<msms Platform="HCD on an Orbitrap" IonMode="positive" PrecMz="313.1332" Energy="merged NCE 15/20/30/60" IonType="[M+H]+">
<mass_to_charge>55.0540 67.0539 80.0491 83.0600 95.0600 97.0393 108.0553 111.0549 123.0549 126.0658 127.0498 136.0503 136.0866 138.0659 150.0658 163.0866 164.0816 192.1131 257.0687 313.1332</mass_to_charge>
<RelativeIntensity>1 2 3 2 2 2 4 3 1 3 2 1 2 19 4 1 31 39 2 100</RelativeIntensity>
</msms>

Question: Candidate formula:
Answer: C13H20N4O3S
Question: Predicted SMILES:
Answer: COc1nccnc1N1CCCC(NS(=O)(=O)C2CC2)C1
